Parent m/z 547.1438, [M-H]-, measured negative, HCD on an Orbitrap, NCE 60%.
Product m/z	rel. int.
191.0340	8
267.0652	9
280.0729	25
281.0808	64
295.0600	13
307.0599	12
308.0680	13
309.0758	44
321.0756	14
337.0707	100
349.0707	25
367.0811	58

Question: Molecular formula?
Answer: C26H28O13
Question: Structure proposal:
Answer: O=c1cc(-c2ccccc2)oc2c(C3OC(CO)C(O)C(O)C3O)c(O)c(C3OCC(O)C(O)C3O)c(O)c12
Question: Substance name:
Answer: Chrysin 6-C-arabinoside 8-C-glucoside
